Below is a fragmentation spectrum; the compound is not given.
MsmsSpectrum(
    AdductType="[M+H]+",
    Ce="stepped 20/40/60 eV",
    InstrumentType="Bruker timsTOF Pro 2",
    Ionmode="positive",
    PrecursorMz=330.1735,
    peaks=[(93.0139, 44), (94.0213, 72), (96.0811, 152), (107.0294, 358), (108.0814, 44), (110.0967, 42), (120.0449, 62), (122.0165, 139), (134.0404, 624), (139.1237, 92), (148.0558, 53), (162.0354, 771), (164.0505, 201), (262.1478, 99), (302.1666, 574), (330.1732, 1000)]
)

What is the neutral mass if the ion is [M+H]+? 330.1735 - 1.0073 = 329.1662 Da.
Of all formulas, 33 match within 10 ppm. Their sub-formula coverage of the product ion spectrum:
C14H21F2N5O2 -0.3 ppm, 77%
C16H27NO4S +0.4 ppm, 62%
C15H25FN3O2P -1.9 ppm, 60%
C17H20FN5O +3.1 ppm, 100%
C10H28N5O3PS +3.6 ppm, 78%
m/z 107.0294 -> C7H4F+ (from C17H20FN5O); no match within C10H28N5O3PS.
Fragment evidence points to C17H20FN5O; deviation +3.1 ppm, 10 rings plus double bonds.
Sub-formulas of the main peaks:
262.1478 C13H17FN5+, loss of C4H4O
164.0505 C9H7FNO+, loss of C8H14N4
162.0354 C9H5FNO+, loss of C8H16N4
139.1237 C8H15N2+, loss of C9H6FN3O
134.0404 C8H5FN+, loss of C9H16N4O
107.0294 C7H4F+, loss of C10H17N5O
96.0811 C6H10N+, loss of C11H11FN4O
Portions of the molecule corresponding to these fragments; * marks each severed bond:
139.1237 *N1CC2CN(C)CC2(C)C1
96.0811 *C1CN(C)CC1(*)C
Record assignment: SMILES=CN1CC2CN(C(=O)c3cc(-n4ccnn4)ccc3F)CC2(C)C1; formula=C17H20FN5O
